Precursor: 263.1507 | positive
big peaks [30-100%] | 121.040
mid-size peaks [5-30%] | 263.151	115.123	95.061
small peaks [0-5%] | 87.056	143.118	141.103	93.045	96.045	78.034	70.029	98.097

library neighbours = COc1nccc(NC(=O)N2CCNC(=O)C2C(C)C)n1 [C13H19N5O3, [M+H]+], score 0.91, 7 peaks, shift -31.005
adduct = [M+H]+
formula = C13H18N4O2
rdbe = 7
smiles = c1cc(NC(=O)N2CCNC(=O)C2C(C)C)ccn1
instrument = Bruker timsTOF Pro 2
collision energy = 20/40/60 eV combined
ccs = 166.7
